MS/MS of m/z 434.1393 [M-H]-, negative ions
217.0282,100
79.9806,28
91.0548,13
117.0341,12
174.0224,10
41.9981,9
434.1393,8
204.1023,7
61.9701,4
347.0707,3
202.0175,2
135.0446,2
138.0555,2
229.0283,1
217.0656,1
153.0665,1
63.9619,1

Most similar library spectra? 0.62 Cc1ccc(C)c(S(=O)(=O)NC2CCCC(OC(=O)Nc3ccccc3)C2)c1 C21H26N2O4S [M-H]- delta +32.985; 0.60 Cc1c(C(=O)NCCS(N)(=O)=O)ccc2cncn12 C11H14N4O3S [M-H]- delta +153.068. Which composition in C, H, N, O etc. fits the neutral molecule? C20H25N3O6S. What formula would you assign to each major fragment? 217.0282 C7H9N2O4S-; 174.0224 C6H8NO3S-; 117.0341 C8H5O-; 91.0548 C7H7-; 79.9806 H2NO2S-. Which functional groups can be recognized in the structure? amide; sulfonamide; benzene ring; morpholine; furan. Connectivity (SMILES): Cc1oc(C)c(S(N)(=O)=O)c1C(=O)NCC(C(=O)N1CCOCC1)c1ccccc1. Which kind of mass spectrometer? Orbitrap ID-X. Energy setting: merged NCE 20/30/60.
